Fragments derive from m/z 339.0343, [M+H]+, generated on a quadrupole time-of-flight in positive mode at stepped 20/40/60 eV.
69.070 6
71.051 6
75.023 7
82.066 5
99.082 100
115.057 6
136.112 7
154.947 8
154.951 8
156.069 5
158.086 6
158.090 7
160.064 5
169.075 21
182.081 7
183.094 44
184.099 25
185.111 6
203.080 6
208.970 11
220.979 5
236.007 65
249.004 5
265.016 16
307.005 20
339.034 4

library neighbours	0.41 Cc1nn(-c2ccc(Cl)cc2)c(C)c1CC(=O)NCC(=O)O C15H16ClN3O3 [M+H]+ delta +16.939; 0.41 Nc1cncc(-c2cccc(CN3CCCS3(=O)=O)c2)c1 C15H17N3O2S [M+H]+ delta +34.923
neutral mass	338.0266
formula	C14H15BrN2O3
name	3-(3-bromophenyl)-4-(4-methoxy-3-methylbut-2-en-1-yl)-4,5-dihydro-1,2,4-oxadiazol-5-one
smiles	COCC(C)=CCn1c(-c2cccc(Br)c2)noc1=O
